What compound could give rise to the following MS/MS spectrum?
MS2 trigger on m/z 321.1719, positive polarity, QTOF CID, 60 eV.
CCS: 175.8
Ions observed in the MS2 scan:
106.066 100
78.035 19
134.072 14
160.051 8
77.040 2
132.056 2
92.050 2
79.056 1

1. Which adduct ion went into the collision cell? [M+H]+
2. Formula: C19H20N4O
3. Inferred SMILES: O=C(CC1CC1)Nc1nc2ccccc2n1CCc1ccccn1
